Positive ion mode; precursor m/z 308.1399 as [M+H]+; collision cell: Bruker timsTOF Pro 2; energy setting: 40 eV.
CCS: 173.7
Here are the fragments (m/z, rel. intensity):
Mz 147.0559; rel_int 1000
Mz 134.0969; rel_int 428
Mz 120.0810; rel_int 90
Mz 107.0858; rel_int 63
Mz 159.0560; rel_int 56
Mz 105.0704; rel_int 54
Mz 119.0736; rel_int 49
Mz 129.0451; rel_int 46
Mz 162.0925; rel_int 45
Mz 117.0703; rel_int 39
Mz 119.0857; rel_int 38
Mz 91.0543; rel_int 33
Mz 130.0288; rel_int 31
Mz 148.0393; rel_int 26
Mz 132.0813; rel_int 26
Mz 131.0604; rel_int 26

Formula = C18H17N3O2
Smiles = Cc1cccc(C)c1NC(=O)Cn1cnc2ccccc2c1=O
Name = N-(2,6-dimethylphenyl)-2-(4-oxo-3,4-dihydroquinazolin-3-yl)acetamide
